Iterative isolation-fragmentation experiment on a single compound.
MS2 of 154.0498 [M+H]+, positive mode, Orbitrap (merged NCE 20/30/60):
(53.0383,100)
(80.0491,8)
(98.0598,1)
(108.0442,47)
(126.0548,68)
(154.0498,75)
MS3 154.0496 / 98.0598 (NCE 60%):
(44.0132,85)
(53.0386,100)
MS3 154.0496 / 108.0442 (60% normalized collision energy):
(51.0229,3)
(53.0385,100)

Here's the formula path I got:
C7H8NO3+, minus C2O2 gives C5H8NO+
C7H8NO3+, minus CH2O2 gives C6H6NO+
1. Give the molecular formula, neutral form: C7H7NO3
2. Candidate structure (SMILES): Cc1cc(C(=O)O)[nH]c(=O)c1
